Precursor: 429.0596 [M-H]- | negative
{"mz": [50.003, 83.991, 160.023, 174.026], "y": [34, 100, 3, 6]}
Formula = C21H14N6OS2
Smiles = O=c1c(N=Nc2nccs2)c(-c2ccccc2)[nH]n1-c1nc(-c2ccccc2)cs1
Name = BTSA1
Instrument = Orbitrap ID-X
Collision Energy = NCE 45
